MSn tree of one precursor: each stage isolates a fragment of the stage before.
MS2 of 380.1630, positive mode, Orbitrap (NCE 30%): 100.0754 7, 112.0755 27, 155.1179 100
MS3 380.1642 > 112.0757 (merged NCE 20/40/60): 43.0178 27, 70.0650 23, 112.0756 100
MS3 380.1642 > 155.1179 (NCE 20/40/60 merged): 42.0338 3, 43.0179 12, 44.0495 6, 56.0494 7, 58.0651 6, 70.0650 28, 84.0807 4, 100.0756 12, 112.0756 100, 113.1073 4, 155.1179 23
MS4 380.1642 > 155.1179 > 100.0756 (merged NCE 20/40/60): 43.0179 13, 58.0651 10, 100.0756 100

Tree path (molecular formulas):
C18H26N3O4S+ -(C12H16N2O3S)-> C6H10NO+
C18H26N3O4S+ -(C10H11NO3S)-> C8H15N2O+ -(C3H5N)-> C5H10NO+
{"adduct": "[M+H]+", "formula": "C18H25N3O4S", "smiles": "COC(=O)c1c(NC(=O)CN2CCCN(C(C)=O)CC2)sc2c1CCC2", "name": "methyl 2-{[(4-acetyl-1,4-diazepan-1-yl)acetyl]amino}-5,6-dihydro-4H-cyclopenta[b]thiophene-3-carboxylate"}
